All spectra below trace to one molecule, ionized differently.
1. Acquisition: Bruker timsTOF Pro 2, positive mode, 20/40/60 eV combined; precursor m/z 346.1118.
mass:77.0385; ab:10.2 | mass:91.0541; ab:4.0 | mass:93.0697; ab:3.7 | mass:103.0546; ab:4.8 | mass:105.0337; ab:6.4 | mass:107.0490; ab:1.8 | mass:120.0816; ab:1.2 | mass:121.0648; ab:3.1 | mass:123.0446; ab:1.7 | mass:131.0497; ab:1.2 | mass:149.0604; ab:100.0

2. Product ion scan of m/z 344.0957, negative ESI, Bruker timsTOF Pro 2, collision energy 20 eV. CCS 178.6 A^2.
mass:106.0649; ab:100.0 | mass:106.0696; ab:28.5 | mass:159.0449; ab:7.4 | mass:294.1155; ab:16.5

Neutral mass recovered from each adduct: 345.1045 from 346.1118 as [M+H]+, 345.1030 from 344.0957 as [M-H]-.
- Best-fit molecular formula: C18H19NO4S
- Annotate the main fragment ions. from the [M+H]+ precursor, 149.0604 C9H9O2+, 105.0337 C7H5O+, 103.0546 C8H7+, 91.0541 C7H7+, 77.0385 C6H5+
- In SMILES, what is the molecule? Cc1ccc(NC(=O)CS(=O)Cc2cccc3c2OCCO3)cc1
